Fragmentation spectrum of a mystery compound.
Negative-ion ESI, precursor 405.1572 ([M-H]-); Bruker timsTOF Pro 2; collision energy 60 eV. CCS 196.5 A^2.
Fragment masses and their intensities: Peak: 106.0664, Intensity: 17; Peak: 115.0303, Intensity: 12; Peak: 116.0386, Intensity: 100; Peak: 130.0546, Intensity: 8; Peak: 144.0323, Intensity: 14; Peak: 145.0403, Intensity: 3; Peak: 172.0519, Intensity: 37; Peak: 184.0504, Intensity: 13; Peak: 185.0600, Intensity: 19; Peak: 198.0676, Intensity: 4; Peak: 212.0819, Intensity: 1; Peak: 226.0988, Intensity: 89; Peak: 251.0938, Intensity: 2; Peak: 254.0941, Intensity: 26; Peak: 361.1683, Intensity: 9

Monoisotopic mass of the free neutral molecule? 406.1641. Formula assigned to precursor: C22H21N4O4-. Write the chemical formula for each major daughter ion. 254.0941 C14H12N3O2-; 226.0988 C13H12N3O-; 172.0519 C9H6N3O-; 116.0386 C7H4N2-; 106.0664 C7H8N-. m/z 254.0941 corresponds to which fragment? C14H12N3O2-. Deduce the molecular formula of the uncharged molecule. C22H22N4O4. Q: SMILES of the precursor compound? CN(C(=O)C1CCN(C(=O)c2ccc3[nH]nc(C(=O)O)c3c2)CC1)c1ccccc1.
